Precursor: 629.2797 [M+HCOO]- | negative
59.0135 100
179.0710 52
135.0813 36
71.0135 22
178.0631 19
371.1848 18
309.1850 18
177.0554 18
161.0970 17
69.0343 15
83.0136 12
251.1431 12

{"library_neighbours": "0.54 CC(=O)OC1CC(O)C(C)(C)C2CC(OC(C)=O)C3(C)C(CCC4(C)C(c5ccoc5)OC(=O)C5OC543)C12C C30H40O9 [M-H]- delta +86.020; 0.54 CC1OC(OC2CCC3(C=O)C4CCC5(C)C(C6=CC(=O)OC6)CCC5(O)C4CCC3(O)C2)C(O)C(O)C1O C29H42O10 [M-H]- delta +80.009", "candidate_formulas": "C29H47Cl2N4O2P (+0.2 ppm), C29H40F4N4O2S (+1.2 ppm), C29H44O12 (-3.0 ppm); 219 CHNOPSFCl formulas within 5 ppm", "formula": "C29H44O12", "diagnostic_ions": "59.0135 = acetate or sugar cross-ring ion", "class": "Steroids and steroid derivatives / Steroid lactones", "np_class": "Terpenoids / Steroids", "smiles": "CC1OC(OC2CC(O)C3(CO)C4C(O)CC5(C)C(C6=CC(=O)OC6)CCC5(O)C4CCC3(O)C2)C(O)C(O)C1O", "name": "ouabain", "reported_from": "Strophanthus kombe, Strophanthus gratus and others", "instrument": "Orbitrap ID-X", "collision_energy": "60% (normalized)"}
